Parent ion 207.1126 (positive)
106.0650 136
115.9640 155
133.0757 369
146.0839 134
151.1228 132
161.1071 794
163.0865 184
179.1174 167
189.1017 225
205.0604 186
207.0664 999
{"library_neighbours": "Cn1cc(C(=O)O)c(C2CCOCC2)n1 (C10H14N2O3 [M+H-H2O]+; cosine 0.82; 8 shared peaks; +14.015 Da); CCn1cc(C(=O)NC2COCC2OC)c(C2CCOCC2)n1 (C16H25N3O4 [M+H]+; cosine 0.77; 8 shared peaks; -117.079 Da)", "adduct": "[M+H-H2O]+", "formula": "C11H16N2O3", "fragments": "189.1017 C11H13N2O+; 161.1071 C10H13N2+; 133.0757 C8H9N2+", "smiles": "CCn1cc(C(=O)O)c(C2CCOCC2)n1", "instrument": "Orbitrap ID-X", "collision_energy": "30% (normalized)"}
